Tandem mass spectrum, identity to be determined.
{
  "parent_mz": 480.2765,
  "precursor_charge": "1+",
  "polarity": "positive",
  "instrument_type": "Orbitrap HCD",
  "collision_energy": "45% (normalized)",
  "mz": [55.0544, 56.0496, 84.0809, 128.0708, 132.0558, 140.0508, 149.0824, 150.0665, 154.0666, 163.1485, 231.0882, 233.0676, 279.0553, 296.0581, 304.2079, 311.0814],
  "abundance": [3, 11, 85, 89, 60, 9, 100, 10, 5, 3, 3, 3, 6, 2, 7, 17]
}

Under [M+H]+, neutral M equals 480.2765 - 1.0073 = 479.2692 Da.
Formula: C27H34FN5O2, -0.9 ppm, RDBE 13 (one of 54 candidates at 5 ppm).
Given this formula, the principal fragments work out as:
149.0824 C7H9N4+, loss of C20H26FNO2
140.0508 C7H7FNO+, loss of C20H28N4O
132.0558 C7H6N3+, loss of C20H29FN2O2
84.0809 C5H10N+, loss of C22H25FN4O2
56.0496 C3H6N+, loss of C24H29FN4O2
Matched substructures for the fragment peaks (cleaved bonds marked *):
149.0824 *NCc1nc2ncccc2[nH]1
140.0508 *C1N(C)C(=O)C(F)=CC1(*)C
132.0558 *Cc1nc2ncccc2[nH]1
Answer: C27H34FN5O2, C1CC2C3CCC4N(C)C(=O)C(F)=CC4(C)C3CCC2(C)C1C(=O)NCc1nc2ncccc2[nH]1
Likely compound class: Lipids and lipid-like molecules > Steroids and steroid derivatives > Androstane steroids
